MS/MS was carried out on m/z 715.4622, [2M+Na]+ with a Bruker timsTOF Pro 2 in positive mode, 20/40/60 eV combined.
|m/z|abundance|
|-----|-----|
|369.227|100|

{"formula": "C19H30N4O2"}
